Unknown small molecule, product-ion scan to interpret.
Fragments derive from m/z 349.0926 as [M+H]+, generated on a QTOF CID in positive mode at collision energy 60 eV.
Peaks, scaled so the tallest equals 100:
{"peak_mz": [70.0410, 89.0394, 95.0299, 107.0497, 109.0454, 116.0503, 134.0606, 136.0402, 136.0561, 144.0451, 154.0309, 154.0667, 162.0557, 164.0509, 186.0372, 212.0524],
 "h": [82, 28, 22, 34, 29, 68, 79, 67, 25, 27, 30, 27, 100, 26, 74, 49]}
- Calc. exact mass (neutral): 348.0846
- Interpreted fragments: 70.0410 C2H4N3+
- Which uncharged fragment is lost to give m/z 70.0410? C11H9F4NO3
- Composition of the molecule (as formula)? C13H12F4N4O3
- Unsaturation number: 8
- What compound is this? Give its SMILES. CC(C(=O)Nc1ccc(OC(F)F)cc1OC(F)F)n1cncn1
- Name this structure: N-[2,4-bis(difluoromethoxy)phenyl]-2-(1H-1,2,4-triazol-1-yl)propanamide
